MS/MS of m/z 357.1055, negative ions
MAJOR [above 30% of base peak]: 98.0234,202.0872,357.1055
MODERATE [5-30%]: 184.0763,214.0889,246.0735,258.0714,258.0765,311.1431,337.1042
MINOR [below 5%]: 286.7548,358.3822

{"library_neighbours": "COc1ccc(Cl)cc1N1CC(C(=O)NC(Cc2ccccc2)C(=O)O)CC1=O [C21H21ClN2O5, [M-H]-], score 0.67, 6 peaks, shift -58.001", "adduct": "[M-H]-", "candidate_formulas": "C19H16F2N2O3 (-0.3 ppm), C16H20ClF5O (+1.4 ppm), C16H17F3N2O4 (-3.5 ppm); 102 CHNOPSFCl formulas within 10 ppm", "formula": "C16H17F3N2O4", "rdbe": "8", "smiles": "O=C(O)c1cccc(CCNC(=O)C2CC(=O)N(CC(F)(F)F)C2)c1", "instrument": "Bruker timsTOF Pro 2", "collision_energy": "stepped 20/40/60 eV", "ccs": "197.1"}
